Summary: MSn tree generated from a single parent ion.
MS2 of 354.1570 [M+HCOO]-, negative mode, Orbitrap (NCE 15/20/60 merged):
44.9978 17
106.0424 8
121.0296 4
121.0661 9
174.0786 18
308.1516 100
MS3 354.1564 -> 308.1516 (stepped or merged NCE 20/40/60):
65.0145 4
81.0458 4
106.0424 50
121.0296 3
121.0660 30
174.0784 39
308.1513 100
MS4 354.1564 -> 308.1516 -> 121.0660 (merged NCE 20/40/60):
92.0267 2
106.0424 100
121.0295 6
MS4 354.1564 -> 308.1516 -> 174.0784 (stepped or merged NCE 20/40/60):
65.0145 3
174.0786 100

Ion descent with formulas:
C18H20N5O3- -(CH2O2)-> C17H18N5O- -(C9H9N5)-> C8H9O-
C18H20N5O3- -(CH2O2)-> C17H18N5O- -(C9H10O)-> C8H8N5-
Q: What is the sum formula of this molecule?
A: C17H19N5O
Q: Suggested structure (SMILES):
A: COc1cccc(CCNc2cc(-n3ccnc3C)ncn2)c1
